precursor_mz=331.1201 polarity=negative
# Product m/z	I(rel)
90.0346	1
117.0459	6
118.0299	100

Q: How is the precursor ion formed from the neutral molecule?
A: [M-H]-
Q: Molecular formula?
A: C19H16N4O2
Q: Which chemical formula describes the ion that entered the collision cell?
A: C19H15N4O2-
Q: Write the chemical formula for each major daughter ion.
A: 118.0299 C7H4NO-
Q: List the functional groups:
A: amide, nitrile, benzene ring, indole
Q: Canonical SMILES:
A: Cn1cc(C=NNC(=O)COc2ccccc2C#N)c2ccccc21
Q: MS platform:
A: Orbitrap ID-X
Q: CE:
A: NCE 60
